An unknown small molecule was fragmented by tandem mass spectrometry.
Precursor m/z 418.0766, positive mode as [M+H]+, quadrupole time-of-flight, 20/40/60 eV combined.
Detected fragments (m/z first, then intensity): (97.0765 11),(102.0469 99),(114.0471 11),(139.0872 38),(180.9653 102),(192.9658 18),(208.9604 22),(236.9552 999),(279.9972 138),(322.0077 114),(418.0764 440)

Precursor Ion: C19H21BrN3O3+
Formula: C19H20BrN3O3
Smiles: O1CCN(C(=O)c2oc3ccc(Br)cc3c2C)C(c2c(C)n[nH]c2C)C1
